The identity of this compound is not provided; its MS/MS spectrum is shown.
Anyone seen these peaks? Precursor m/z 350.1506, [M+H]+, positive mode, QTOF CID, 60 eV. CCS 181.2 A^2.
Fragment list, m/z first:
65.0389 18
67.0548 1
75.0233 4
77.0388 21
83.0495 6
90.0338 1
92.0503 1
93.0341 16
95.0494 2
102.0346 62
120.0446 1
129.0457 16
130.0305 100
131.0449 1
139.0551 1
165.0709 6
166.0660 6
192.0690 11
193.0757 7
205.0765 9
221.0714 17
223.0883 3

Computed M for [M+H]+: 350.1506 - 1.0073 = 349.1433
Accurate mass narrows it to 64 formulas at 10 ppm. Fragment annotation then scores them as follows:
C13H19N9OS 0.0 ppm, 94%
C17H20FN3O4 -1.3 ppm, 90%
C20H19N3O3 +2.0 ppm, 100%
C18H24NO4P -2.8 ppm, 91%
C14H20N7O2P +4.9 ppm, 95%
Result: C20H19N3O3 explains the most MS/MS signal at +2.0 ppm, RDBE 13.
Explaining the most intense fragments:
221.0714 C14H9N2O+, loss of C6H11NO2
130.0305 C8H4NO+, loss of C12H16N2O2
93.0341 C6H5O+, loss of C14H15N3O2
77.0388 C6H5+, loss of C14H15N3O3; phenyl
65.0389 C5H5+, loss of C15H15N3O3
Parts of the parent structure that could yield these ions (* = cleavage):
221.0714 *c1nn(-c2ccccc2)c(=O)c2ccccc12
77.0388 *c1ccccc1
Taken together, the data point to O=C(NCC1CCOC1)c1nn(-c2ccccc2)c(=O)c2ccccc12 (C20H19N3O3).
